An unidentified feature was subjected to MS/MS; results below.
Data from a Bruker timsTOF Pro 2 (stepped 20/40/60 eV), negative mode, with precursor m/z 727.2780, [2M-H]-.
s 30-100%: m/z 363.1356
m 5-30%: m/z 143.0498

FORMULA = C21H20N2O4
SMILES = O=C(NC1CCN(C(=O)c2ccco2)CC1)c1cc2ccccc2cc1O
